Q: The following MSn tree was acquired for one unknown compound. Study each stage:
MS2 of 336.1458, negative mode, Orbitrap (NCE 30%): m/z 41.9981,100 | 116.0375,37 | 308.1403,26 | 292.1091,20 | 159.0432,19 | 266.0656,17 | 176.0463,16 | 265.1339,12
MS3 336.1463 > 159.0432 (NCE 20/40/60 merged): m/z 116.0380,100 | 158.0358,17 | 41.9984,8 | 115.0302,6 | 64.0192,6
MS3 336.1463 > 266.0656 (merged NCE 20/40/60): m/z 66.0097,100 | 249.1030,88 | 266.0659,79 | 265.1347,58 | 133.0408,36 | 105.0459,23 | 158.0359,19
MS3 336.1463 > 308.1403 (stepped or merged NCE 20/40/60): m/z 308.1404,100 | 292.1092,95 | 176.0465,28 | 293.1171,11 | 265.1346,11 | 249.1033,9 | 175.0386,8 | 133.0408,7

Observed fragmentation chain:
C18H18N5O2- -(N2)-> C18H18N3O2-
Adduct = [M-H]-
Formula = C18H19N5O2
Smiles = CC(C)(C)c1ccc(Oc2nnnn2-c2ccc(C(N)=O)cc2)cc1
